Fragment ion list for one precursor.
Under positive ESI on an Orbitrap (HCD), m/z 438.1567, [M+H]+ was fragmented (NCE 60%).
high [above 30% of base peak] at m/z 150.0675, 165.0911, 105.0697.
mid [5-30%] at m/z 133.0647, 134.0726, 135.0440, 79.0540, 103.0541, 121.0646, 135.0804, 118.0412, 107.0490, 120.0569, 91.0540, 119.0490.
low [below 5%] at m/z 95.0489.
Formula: C22H20FN5O4
Groups: methoxy, aniline nitrogen, benzene ring, pyrimidine, aryl fluoride
Smiles: COc1ccc(CCNc2ncc3c(=O)n(-c4cccc(F)c4)c(=O)[nH]c3n2)cc1OC
